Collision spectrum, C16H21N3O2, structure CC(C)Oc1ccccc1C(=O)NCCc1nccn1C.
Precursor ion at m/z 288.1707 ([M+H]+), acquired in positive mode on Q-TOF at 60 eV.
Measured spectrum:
large [30-100%]	93.034, 109.076, 121.029
medium [5-30%]	65.040, 97.076, 145.065
small [0-5%]	115.055
